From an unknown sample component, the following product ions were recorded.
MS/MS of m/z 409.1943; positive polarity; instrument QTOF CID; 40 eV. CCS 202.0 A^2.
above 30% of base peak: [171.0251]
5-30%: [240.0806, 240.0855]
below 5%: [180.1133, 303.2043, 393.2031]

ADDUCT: [M+H]+
FRAGMENTS: 240.0855 C12H12F2NO2+, 171.0251 C8H5F2O2+
FORMULA: C21H26F2N2O4
RDBE: 9
SMILES: O1CCC(C2CN(C(=O)C3CCCN3C(=O)c3ccccc3OC(F)F)C2)CC1
NAME: 1-[2-(difluoromethoxy)benzoyl]-2-[3-(oxan-4-yl)azetidine-1-carbonyl]pyrrolidine
